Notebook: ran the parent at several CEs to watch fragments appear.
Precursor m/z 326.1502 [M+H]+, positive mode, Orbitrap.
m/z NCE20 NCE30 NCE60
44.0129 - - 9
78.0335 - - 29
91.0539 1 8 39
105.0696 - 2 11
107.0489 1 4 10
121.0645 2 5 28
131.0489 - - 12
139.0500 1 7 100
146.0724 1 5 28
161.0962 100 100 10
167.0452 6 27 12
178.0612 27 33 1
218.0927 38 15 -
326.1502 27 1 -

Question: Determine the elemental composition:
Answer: C18H19N3O3
Question: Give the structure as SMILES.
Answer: COc1ccc(C2CCN(C(=O)c3ccc(C(N)=O)cn3)C2)cc1
